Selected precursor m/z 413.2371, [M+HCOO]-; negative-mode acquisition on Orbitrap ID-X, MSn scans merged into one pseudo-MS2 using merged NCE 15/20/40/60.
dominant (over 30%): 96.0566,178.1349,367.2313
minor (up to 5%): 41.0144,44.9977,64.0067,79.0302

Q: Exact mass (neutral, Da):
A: 368.2388
Q: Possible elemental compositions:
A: C19H30F2N4O (+0.4 ppm), C21H36O3S (+1.0 ppm), C18H37FO4S (-2.1 ppm), C15H37N4O2PS (+3.8 ppm); 16 CHNOPSFCl formulas within 5 ppm
Q: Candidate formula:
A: C19H30F2N4O
Q: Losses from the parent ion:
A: CH2O2 (formic acid from the adduct) to 367.2313
Q: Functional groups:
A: urea; pyrazole
Q: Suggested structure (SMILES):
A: Cc1cn(C2CCCCC2)nc1NC(=O)NC(C)C1CCC(F)(F)CC1
